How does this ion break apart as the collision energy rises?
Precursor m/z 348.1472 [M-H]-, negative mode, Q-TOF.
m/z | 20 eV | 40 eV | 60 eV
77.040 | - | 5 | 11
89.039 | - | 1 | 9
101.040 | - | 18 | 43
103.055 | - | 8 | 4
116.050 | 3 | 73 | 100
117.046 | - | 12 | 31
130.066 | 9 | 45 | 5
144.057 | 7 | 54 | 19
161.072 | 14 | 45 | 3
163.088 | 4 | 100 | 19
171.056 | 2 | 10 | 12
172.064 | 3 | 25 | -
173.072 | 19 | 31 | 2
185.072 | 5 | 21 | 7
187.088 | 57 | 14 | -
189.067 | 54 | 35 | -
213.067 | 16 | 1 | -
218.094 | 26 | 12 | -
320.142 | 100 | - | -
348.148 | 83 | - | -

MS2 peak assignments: 189.067 C10H9N2O2-; 187.088 C11H11N2O-; 185.072 C11H9N2O-; 173.072 C10H9N2O-; 171.056 C10H7N2O-; 163.088 C9H11N2O-; 161.072 C9H9N2O-; 144.057 C8H6N3-
Molecular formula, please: C19H19N5O2
Structural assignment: O=C(CNC(=O)Cn1cc(-c2ccccc2)nn1)NCc1ccccc1
